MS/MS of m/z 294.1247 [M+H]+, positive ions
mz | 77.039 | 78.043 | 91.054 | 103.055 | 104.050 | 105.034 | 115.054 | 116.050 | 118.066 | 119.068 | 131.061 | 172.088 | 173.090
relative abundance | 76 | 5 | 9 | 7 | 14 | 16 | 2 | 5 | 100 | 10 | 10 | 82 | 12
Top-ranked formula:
C17H15N3O2
Main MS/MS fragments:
172.088 C10H10N3+; 105.034 C7H5O+; 77.039 C6H5+
Substructure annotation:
ester, benzene ring
Predicted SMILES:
Cn1c(COC(=O)c2ccccc2)nnc1-c1ccccc1
MS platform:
Bruker timsTOF Pro 2
Which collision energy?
60 eV
Collision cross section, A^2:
171.1
